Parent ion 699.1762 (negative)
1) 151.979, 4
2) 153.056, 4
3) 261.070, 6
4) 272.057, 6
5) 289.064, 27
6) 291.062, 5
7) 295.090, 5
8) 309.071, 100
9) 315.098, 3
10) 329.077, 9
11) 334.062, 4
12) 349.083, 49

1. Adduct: [2M-H]-
2. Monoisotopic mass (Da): 350.0912
3. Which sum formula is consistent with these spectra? C14H17F3N2O3S
4. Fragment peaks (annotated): 261.070 C13H13N2O2S-; 153.056 C8H9O3-; 151.979 C4HF3NS-
5. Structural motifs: carboxylic acid, amide, thiazole, trifluoromethyl
6. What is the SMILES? N(C)(Cc1nc(C(F)(F)F)cs1)C(=O)C1CCC(C(=O)O)CC1
7. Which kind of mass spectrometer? Bruker timsTOF Pro 2
8. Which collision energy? 60 eV
9. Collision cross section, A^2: 263.2
